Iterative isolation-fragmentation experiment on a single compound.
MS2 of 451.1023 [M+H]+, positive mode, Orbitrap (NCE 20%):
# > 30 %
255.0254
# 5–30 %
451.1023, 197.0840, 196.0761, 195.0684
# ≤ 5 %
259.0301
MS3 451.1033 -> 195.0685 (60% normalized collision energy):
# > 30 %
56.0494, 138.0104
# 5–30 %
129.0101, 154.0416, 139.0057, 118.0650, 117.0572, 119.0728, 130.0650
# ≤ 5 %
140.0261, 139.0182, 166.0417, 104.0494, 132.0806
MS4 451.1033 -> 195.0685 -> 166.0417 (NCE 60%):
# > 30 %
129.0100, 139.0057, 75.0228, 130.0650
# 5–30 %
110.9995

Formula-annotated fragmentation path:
C20H24ClN4O2S2+ -(C10H12N2O2S2)-> C10H12ClN2+ -(CH3N)-> C9H9ClN+
1. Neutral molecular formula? C20H23ClN4O2S2
2. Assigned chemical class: Piperazines
3. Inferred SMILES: Cc1cc(-c2c(C)sc(C)c2S(=O)(=O)N2CCN(c3cccc(Cl)c3)CC2)n[nH]1
4. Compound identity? 1-(3-CHLOROPHENYL)-4-{[2,5-DIMETHYL-4-(3-METHYL-1H-PYRAZOL-5-YL)THIOPHEN-3-YL]SULFONYL}PIPERAZINE
